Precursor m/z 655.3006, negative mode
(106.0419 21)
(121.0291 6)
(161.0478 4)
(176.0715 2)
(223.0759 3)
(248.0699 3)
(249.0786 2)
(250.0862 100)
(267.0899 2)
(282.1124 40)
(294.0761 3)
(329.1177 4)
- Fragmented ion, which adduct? [M+HCOO]-
- Elemental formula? C37H42N2O6
- Exercise: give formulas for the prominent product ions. 329.1177 C22H17O3-, 282.1124 C17H16NO3-, 250.0862 C16H12NO2-, 223.0759 C15H11O2-, 161.0478 C9H7NO2-, 121.0291 C7H5O2-, 106.0419 C7H6O-
- Unsaturation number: 18
- Into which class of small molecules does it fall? Isoquinolines and derivatives / Benzylisoquinolines
- Best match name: Liensinine
- SMILES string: COc1cc2c(cc1OC)C(Cc1ccc(O)c(Oc3cc4c(cc3OC)CCN(C)C4Cc3ccc(O)cc3)c1)N(C)CC2
- Instrument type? Orbitrap ID-X
- Which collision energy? NCE 60
